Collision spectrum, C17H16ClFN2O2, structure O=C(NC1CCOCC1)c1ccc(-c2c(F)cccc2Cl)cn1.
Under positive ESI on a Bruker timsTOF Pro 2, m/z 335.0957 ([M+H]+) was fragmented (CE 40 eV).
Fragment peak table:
large: 206.0174 [C11H6ClFN+]
medium: 234.0124 [C12H6ClFNO+] 233.0282 [C12H7ClFN2+] 224.0282 171.0489 [C11H6FN+]
